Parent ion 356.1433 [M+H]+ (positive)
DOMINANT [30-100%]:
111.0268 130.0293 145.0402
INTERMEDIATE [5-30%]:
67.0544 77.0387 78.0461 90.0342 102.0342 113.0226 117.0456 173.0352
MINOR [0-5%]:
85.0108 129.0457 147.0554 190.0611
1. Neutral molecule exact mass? 355.1354
2. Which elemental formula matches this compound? C19H21N3O2S
3. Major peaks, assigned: 190.0611 C9H8N3O2+; 173.0352 C9H5N2O2+; 147.0554 C8H7N2O+; 145.0402 C8H5N2O+; 130.0293 C8H4NO+; 117.0456 C7H5N2+; 111.0268 C6H7S+; 77.0387 C6H5+
4. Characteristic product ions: 77.0387 = phenyl
5. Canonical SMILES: CC(C)Cn1nc(C(=O)NC(C)c2cccs2)c2ccccc2c1=O
6. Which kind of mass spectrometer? Bruker timsTOF Pro 2
7. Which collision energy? 60 eV
8. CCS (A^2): 186.4
